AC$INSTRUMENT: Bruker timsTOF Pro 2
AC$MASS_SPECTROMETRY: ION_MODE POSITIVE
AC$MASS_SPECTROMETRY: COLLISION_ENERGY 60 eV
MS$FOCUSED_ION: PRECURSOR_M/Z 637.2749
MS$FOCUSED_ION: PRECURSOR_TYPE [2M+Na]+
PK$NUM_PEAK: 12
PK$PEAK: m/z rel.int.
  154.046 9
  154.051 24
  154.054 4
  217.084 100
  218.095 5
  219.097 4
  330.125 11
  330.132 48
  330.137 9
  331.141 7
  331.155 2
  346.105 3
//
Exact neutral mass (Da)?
307.1420
Chemical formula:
C16H21NO5
Major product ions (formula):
330.132 C16H21NNaO5+, 154.051 C7H8NO3+, 154.046 C5H9NNaO3+
In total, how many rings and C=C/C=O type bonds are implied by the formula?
7
Elucidated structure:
CCOc1ccc(CCC(=O)N2CCOCC2C(=O)O)cc1
